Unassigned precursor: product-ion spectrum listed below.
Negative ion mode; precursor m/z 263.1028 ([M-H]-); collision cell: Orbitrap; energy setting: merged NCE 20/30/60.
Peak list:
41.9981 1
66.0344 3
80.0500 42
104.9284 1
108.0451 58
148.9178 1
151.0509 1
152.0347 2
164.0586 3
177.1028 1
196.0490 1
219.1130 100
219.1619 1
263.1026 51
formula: C13H16N2O4
smiles: Cn1ccc(C(=O)N2CCCC(C(=O)O)C2)cc1=O
